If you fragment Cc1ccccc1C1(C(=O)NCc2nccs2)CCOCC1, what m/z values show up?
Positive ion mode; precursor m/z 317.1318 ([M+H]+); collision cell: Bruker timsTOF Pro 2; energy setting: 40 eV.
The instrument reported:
strong (>30%): 105.070 [C8H9+] 117.070 [C9H9+] 119.086 [C9H11+] 131.086 [C10H11+] 142.078 [C11H10+] 145.102 [C11H13+] 157.102 [C12H13+]
medium (5-30%): 83.049 [C5H7O+] 91.054 [C7H7+] 129.070 [C10H9+] 147.081 [C10H11O+] 175.112 [C12H15O+]
Collision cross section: 174.2
